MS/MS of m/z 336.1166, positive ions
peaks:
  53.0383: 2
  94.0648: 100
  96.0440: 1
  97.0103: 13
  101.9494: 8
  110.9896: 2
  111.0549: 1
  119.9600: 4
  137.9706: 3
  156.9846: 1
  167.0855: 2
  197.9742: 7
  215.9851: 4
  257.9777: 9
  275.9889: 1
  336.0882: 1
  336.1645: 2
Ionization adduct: [M+H]+
neutral_monoisotopic_mass: 335.1092
Empirical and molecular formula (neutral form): C19H17N3OS
Structure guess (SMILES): Cn1cccc1CN(Cc1cccs1)C(=O)c1cccc(C#N)c1
MS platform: Orbitrap ID-X
Which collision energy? merged NCE 15/20/60
